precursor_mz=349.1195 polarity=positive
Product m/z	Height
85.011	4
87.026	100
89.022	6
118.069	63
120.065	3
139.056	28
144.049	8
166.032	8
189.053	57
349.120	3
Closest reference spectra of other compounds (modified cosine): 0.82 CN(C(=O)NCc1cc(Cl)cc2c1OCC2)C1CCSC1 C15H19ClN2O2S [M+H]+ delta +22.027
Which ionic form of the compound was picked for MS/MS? [M+H]+
Based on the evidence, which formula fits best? C15H19F3N2O2S
What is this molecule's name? 3-methyl-3-(thiolan-3-yl)-1-[2,2,2-trifluoro-1-(4-methoxyphenyl)ethyl]urea
In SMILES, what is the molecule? COc1ccc(C(NC(=O)N(C)C2CCSC2)C(F)(F)F)cc1
Which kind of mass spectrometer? Bruker timsTOF Pro 2
CE: stepped 20/40/60 eV
Collision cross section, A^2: 177.4
